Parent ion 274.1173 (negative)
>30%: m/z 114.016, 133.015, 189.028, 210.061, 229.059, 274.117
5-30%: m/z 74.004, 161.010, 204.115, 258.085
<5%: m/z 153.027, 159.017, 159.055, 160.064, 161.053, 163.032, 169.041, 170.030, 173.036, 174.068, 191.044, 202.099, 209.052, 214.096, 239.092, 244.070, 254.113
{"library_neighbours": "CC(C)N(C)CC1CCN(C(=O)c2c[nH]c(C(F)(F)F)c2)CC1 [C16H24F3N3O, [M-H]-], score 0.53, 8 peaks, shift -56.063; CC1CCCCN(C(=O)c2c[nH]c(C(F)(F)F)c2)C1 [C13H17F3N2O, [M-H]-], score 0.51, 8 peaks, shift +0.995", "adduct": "[M-H]-", "neutral_mass": "275.1245", "formula": "C12H16F3N3O", "fragments": "210.061 C10H8F2N2O-, 189.028 C7H4F3N2O-, 114.016 C5H2F2N-", "rdbe": "5", "smiles": "CN(C)C1CCN(C(=O)c2c[nH]c(C(F)(F)F)c2)C1", "instrument": "Bruker timsTOF Pro 2", "collision_energy": "40 eV", "ccs": "163.3"}
